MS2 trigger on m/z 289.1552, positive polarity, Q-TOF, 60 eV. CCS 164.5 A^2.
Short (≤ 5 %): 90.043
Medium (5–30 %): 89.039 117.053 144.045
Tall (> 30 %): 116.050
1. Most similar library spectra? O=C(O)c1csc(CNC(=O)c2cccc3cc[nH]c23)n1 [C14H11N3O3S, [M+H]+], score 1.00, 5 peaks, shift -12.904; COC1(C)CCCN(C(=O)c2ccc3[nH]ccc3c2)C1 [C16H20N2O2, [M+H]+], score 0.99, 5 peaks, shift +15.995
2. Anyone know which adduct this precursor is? [M+H]+
3. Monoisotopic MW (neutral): 288.1474
4. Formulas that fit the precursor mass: C8H22ClFN6O2 (+0.8 ppm), C16H20N2O3 (+1.8 ppm), C10H21N6O2P (+5.4 ppm), C10H22F2N2O5 (-6.1 ppm); 20 CHNOPSFCl formulas within 10 ppm
5. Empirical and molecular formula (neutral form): C16H20N2O3
6. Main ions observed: 144.045 C9H6NO+; 116.050 C8H6N+
7. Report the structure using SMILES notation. COC(=O)CN(CC(C)C)C(=O)c1cccc2cc[nH]c12
